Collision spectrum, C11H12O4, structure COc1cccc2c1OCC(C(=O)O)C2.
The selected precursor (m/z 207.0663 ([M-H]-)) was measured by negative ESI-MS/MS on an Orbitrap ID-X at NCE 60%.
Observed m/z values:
m/z 133.029 intensidad 100.0, m/z 147.044 intensidad 45.3, m/z 148.052 intensidad 84.4
